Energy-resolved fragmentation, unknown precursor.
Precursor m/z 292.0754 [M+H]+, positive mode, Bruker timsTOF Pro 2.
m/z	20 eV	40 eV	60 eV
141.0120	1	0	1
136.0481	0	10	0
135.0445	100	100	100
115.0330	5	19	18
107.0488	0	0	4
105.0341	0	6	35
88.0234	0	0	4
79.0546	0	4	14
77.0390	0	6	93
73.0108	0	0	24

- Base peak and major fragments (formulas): 135.0445 C8H7O2+, 115.0330 C4H7N2S+, 105.0341 C7H5O+, 79.0546 C6H7+, 77.0390 C6H5+
- What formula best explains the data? C13H13N3O3S
- Molecular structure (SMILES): Cc1cnc(NC(=O)NCc2ccc3c(c2)OCO3)s1
